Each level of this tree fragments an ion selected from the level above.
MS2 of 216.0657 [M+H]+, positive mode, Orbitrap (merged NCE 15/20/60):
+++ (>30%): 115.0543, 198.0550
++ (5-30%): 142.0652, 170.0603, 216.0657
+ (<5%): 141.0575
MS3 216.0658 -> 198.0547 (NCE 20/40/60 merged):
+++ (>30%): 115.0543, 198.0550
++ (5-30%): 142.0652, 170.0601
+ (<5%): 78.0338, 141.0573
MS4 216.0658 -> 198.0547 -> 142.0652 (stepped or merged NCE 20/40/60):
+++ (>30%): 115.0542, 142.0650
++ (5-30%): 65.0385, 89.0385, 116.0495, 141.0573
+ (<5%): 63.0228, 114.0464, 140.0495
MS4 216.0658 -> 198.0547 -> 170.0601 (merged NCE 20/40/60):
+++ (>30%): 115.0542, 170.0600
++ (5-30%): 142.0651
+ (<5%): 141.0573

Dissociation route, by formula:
C12H10NO3+ -(H2O)-> C12H8NO2+ -(C2O2)-> C10H8N+
C12H10NO3+ -(H2O)-> C12H8NO2+ -(CO)-> C11H8NO+
Question: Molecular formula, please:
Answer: C12H9NO3
Question: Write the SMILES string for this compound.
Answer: OC(=O)c1ncccc1Oc1ccccc1
Question: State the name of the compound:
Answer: 3-phenoxypyridine-2-carboxylic acid
